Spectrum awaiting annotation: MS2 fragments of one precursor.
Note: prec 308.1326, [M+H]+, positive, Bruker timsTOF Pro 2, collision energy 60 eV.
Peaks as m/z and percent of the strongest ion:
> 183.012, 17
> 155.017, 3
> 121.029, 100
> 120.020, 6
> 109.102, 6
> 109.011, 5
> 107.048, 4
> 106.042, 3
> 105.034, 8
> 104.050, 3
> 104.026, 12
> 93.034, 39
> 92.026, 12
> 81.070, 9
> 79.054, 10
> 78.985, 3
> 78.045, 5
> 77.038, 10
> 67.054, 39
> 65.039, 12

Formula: C16H21NO3S
Name: N-[2-(cyclohex-1-en-1-yl)ethyl]-4-methanesulfonylbenzamide
Smiles: CS(=O)(=O)c1ccc(C(=O)NCCC2=CCCCC2)cc1
